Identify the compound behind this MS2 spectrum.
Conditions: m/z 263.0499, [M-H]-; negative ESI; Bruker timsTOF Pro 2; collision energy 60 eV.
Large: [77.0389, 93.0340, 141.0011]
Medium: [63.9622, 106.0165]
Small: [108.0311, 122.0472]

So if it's [M-H]-, the molecule itself is 263.0499 + 1.0073 = 264.0572 Da.
Q: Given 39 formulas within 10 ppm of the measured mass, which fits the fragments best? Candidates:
C12H12N2O3S +1.2 ppm, 100%
C9H13FN2O4S -3.1 ppm, 100%
C10H17O4PS -5.1 ppm, 96%
C11H17ClO3S -5.7 ppm, 96%
Candidate C12H12N2O3S preferred (+1.2 ppm, RDBE 8); candidates such as C9H13FN2O4S achieve the same coverage only with more heteroatom kinds.
Fragment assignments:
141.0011 C6H5O2S-, loss of C6H6N2O
106.0165 C5H2N2O-, loss of C7H9O2S
93.0340 C6H5O-, loss of C6H6N2O2S
77.0389 C6H5-, loss of C6H6N2O3S
63.9622 O2S-, loss of C12H11N2O
Give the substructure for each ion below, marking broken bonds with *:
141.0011 *S(=O)(=O)c1ccccc1
106.0165 *Nc1ccc(O*)nc1
77.0389 *c1ccccc1
Answer: C12H12N2O3S, COc1ccc(NS(=O)(=O)c2ccccc2)cn1
